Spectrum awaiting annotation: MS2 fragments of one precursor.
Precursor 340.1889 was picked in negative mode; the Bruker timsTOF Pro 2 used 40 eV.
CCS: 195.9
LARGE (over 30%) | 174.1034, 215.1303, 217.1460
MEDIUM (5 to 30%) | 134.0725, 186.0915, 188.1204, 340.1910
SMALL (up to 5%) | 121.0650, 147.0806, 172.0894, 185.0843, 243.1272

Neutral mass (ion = [M-H]-): 340.1889 + 1.0073 = 341.1962 Da.
Entry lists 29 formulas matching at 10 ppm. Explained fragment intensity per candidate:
C17H23N7O -0.7 ppm, 100%
C14H24FN7O2 -4.0 ppm, 100%
C21H27NO3 -8.6 ppm, 100%
Coverage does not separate C17H23N7O from C21H27NO3; the formula is C17H23N7O (-0.7 ppm, RDBE 10).
How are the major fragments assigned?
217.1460 C12H17N4-, loss of C5H5N3O
215.1303 C12H15N4-, loss of C5H7N3O
188.1204 C11H14N3-, loss of C6H8N4O
185.0843 C10H9N4-, loss of C7H13N3O
174.1034 C10H12N3-, loss of C7H10N4O
172.0894 C10H10N3-, loss of C7H12N4O
134.0725 C7H8N3-, loss of C10H14N4O
121.0650 C8H9O-, loss of C9H13N7
Correct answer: CCn1nncc1C(=O)N1CC(c2nc(C3CC3)n[nH]2)C(C2CC2)C1 with formula C17H23N7O
